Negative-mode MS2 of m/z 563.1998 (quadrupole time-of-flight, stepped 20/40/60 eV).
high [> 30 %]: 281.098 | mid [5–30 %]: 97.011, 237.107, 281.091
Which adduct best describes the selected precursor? [2M-H]-
Which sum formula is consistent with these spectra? C13H18N2O3S
Which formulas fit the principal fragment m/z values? 237.107 C12H17N2OS-, 97.011 C5H5S-
Does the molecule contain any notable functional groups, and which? carboxylic acid, amide, tertiary amine, piperazine, thiophene
What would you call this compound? 2-[4-(5-methylthiophene-2-carbonyl)piperazin-1-yl]propanoic acid
In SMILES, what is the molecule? OC(=O)C(C)N1CCN(C(=O)c2ccc(C)s2)CC1
